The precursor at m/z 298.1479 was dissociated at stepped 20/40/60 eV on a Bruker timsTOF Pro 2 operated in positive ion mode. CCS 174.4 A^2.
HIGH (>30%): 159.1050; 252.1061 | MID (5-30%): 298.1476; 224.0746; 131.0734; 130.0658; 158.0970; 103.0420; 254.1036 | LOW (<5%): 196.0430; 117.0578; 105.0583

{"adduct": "[M+H]+", "formula": "C15H23NO3S", "smiles": "CCOC1CCCN(c2ccc(S(=O)(=O)CC)cc2)C1"}
